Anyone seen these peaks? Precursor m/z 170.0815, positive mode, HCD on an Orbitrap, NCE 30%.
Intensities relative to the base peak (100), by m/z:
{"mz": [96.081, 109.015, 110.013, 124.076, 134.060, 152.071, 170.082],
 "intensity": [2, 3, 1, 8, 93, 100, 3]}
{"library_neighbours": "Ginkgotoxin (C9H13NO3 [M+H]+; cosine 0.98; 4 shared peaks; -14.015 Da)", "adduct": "[M+H]+", "candidate_formulas": "C8H11NO3 (+2.0 ppm), C6H13F2NS (+3.2 ppm), C5H12FNO4 (-4.8 ppm)", "formula": "C8H11NO3", "fragments": "152.071 C8H10NO2+, 134.060 C8H8NO+, 124.076 C7H10NO+", "rdbe": "4", "np_class": "Alkaloids / Nicotinic acid alkaloids / Pyridine alkaloids", "smiles": "Cc1ncc(CO)c(CO)c1O", "name": "pyridoxine", "reported_from": "Homo sapiens, Escherichia coli"}
